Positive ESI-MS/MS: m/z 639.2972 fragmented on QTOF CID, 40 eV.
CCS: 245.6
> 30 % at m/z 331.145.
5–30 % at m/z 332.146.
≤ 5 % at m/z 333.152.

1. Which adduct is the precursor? [2M+Na]+
2. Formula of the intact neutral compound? C16H21FN2O3
3. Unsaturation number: 7
